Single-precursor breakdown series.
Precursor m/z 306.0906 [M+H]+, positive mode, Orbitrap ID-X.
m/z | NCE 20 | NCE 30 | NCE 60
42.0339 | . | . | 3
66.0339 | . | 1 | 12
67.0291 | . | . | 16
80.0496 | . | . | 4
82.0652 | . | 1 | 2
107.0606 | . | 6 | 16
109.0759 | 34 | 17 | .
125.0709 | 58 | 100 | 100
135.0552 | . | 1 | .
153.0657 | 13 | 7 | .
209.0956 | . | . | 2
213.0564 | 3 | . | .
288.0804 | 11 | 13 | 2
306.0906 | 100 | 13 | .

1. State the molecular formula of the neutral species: C14H15N3O3S
2. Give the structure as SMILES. Cc1cc(C)nc(C(=O)Nc2ccc(S(C)(=O)=O)cc2)n1
